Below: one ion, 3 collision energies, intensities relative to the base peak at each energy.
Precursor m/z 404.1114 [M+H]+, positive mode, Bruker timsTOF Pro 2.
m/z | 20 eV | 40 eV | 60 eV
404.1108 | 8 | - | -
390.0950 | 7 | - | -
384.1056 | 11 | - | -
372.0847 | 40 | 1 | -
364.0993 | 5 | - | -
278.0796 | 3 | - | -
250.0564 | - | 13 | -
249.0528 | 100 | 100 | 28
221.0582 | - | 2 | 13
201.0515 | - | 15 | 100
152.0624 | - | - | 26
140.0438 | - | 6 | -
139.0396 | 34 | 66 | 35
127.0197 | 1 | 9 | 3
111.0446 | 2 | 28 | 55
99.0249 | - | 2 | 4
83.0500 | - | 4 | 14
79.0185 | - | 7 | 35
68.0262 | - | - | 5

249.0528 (C14H8F3O+) dominates at low energy and 201.0515 (C13H7F2+) at high energy.
For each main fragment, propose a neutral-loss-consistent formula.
384.1056 C21H16F2NO4+; 372.0847 C20H13F3NO3+; 249.0528 C14H8F3O+; 221.0582 C13H8F3+; 201.0515 C13H7F2+; 152.0624 C12H8+; 83.0500 C5H7O+
Best-fit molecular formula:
C21H16F3NO4
Structural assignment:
COC(=O)c1ccc(CNC(=O)c2ccccc2-c2ccc(C(F)(F)F)cc2)o1
